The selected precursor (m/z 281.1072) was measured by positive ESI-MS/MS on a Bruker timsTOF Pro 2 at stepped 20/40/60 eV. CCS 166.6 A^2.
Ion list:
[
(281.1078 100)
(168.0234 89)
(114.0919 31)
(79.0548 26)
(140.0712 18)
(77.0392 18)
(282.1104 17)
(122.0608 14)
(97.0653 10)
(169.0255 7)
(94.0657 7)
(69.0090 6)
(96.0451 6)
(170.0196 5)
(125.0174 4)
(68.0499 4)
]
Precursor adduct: [M+H]+
Formula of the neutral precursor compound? C12H16N4O2S
Structural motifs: alcohol; urea; piperidine; pyrrolidine
Structure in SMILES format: O=C(Nc1nnc(C2CC2)s1)N1CC2CC(O)C1C2
